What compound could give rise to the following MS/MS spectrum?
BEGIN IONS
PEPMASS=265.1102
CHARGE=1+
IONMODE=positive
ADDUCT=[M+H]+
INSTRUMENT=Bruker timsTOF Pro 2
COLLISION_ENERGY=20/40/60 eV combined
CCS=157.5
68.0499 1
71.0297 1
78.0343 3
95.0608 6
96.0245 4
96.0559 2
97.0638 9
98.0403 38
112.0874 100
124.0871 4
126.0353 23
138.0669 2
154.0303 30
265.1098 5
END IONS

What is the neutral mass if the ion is [M+H]+? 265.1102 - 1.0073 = 264.1029 Da.
Of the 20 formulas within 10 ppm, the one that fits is C12H13FN4O2 (+2.5 ppm, RDBE 8).
Peak-by-peak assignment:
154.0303 C7H5FNO2+, loss of C5H9N3
126.0353 C6H5FNO+, loss of C6H9N3O
124.0871 C6H10N3+, loss of C6H4FNO2
112.0874 C5H10N3+, loss of C7H4FNO2
98.0403 C5H5FN+, loss of C7H9N3O2
96.0245 C5H3FN+, loss of C7H11N3O2
95.0608 C5H7N2+, loss of C7H7FN2O2
Candidate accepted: Cc1cc(NC(=O)Cn2cc(F)ccc2=O)n(C)n1, C12H13FN4O2.
